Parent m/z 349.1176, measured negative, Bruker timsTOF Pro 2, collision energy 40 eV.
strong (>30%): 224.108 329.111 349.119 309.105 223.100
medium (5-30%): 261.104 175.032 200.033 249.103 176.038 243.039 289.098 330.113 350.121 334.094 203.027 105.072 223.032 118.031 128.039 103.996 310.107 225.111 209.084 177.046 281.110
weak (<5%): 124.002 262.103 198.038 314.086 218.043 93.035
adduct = [M-H]-
fragments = 329.111 C18H15F2N2O2-, 309.105 C18H14FN2O2-, 224.108 C15H14NO-, 223.100 C15H13NO-, 175.032 C9H4FN2O-
formula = C18H17F3N2O2
smiles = CCc1ccc(C(=O)Nc2ccc(C(=O)NCC(F)(F)F)cc2)cc1
name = 4-ethyl-N-{4-[(2,2,2-trifluoroethyl)carbamoyl]phenyl}benzamide
